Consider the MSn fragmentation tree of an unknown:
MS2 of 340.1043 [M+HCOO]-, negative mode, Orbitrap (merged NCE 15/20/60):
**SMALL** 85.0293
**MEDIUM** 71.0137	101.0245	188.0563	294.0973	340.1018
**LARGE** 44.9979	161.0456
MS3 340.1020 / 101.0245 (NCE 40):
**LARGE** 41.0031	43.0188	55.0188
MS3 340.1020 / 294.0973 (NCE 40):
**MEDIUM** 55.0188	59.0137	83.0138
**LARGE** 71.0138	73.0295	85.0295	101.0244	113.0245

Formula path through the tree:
C15H18NO8-, minus C11H13NO5 gives C4H5O3-
C15H18NO8-, minus CH2O2 gives C14H16NO6-
{"formula": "C14H17NO6", "name": "Prulaurasin", "smiles": "N#CC(OC1OC(CO)C(O)C(O)C1O)c1ccccc1"}
